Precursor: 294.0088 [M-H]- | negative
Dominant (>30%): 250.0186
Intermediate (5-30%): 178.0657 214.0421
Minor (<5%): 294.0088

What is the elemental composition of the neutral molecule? C14H11Cl2NO2. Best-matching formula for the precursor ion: C14H10Cl2NO2-. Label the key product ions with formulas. 250.0186 C13H10Cl2N-, 214.0421 C13H9ClN-, 178.0657 C13H8N-. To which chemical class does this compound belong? Halobenzenes. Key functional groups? carboxylic acid; aniline nitrogen; benzene ring; aryl chloride. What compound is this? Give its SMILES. O=C(O)Cc1ccccc1Nc1c(Cl)cccc1Cl. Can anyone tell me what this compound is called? diclofenac. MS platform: Orbitrap ID-X, MSn scans merged into one pseudo-MS2. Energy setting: NCE 15/20/40/60 merged.
